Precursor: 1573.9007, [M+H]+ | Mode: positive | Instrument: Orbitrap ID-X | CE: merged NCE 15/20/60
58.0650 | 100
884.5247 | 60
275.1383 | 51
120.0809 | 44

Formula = C77H120N16O19
Fragments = 275.1383 C15H19N2O3+; 120.0809 C8H10N+
Diagnostic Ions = 120.0809 = phenylalanine immonium
Rdbe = 26
Class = Amino acids, peptides, and analogues
Np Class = Amino acids and Peptides > Oligopeptides
Smiles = CCC(C)(NC(=O)C(CCC(N)=O)NC(=O)C1CC(O)CN1C(=O)C(C)(C)NC(=O)C(C)(C)NC(=O)C(CC(C)C)NC(=O)CNC(=O)C(NC(=O)C(C)(C)NC(=O)C(C)(C)NC(=O)C(C)(C)NC(=O)C(Cc1ccccc1)NC(C)=O)C(C)C)C(=O)N1CC(O)CC1C(=O)NC(C)(C)C(=O)NC(CO)Cc1ccccc1
Name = Emerimicin IV
Reported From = Emericellopsis minima
